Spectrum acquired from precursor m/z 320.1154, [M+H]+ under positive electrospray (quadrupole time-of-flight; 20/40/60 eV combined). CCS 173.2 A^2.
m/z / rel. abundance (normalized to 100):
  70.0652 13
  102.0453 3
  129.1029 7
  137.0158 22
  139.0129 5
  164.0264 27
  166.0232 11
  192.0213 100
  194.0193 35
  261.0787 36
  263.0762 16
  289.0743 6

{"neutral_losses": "CH5N (methylamine) to 289.0743", "formula": "C16H18ClN3O2", "groups": "amide; benzene ring; indole; pyrrolidine; aryl chloride", "smiles": "CNC(=O)C1CCCN1C(=O)c1[nH]c2ccc(C)cc2c1Cl"}
